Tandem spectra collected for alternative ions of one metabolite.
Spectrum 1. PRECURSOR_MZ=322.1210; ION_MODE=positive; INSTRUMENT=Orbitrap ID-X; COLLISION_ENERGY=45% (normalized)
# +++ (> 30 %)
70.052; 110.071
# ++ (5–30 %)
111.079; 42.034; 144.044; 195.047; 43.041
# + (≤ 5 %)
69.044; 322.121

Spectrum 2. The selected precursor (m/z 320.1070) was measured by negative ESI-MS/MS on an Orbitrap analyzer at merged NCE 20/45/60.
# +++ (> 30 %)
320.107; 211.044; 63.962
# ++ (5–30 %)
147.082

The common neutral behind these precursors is 321.1137 from 322.1210 as [M+H]+; 321.1143 from 320.1070 as [M-H]-.
Q: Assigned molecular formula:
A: C15H19N3O3S
Q: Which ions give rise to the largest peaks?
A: from the [M-H]- precursor, 211.044 C10H11O3S-; 147.082 C10H11O-; 63.962 O2S-
Q: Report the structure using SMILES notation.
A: Cc1n[nH]c(C)c1NS(=O)(=O)c1ccc2c(c1)CC(C)(C)O2
